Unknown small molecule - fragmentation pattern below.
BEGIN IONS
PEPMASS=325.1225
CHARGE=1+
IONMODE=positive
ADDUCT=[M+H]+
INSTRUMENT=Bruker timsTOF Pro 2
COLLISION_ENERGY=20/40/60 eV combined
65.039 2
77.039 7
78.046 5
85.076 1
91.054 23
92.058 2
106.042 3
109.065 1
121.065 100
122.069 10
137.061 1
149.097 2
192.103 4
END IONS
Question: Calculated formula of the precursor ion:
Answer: C15H21N2O4S+
Question: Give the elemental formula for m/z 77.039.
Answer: C6H5+
Question: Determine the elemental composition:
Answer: C15H20N2O4S
Question: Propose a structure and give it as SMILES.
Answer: CCCc1noc(C(C)S(=O)(=O)Cc2cccc(OC)c2)n1
